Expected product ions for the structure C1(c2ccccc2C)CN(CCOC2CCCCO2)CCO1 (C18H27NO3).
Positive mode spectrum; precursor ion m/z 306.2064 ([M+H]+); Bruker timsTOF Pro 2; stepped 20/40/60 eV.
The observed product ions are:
85.0649 : 100; 222.1497 : 91; 67.0543 : 11; 306.2071 : 10; 146.0970 : 8
84.0806 : 7; 177.1152 : 6; 95.0855 : 5; 117.0701 : 4; 178.1224 : 4
Collision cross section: 172.0
